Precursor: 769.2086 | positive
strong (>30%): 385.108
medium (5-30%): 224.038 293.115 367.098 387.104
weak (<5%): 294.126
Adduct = [2M+H]+
Formula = C17H16N6O3S
Rdbe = 13
Smiles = c1(N2CCCS2(=O)=O)cccc(C(=O)Nc2nnc(-c3ccccn3)[nH]2)c1
Instrument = Bruker timsTOF Pro 2
Collision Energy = 60 eV
Ccs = 266.9
